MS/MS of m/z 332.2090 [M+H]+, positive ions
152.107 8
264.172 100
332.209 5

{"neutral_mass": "331.2008", "formula": "C17H25N5O2", "smiles": "C(CC(=O)N1CCCCC1Cn1cccn1)c1nc(CCC)no1", "instrument": "Bruker timsTOF Pro 2", "collision_energy": "20 eV", "ccs": "176.6"}
